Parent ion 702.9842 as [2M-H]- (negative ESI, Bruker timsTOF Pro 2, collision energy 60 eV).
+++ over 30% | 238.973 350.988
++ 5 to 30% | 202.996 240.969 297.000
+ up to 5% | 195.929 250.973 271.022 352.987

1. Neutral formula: C11H13ClN2O5S2
2. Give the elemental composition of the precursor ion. C22H25Cl2N4O10S4-
3. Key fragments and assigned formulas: 271.022 C10H11N2O3S2-
4. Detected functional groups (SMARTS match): carboxylic acid; lactam; sulfonamide; thiophene; aryl chloride
5. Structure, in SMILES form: O=C(O)C1CC(=O)N(CCNS(=O)(=O)c2ccc(Cl)s2)C1
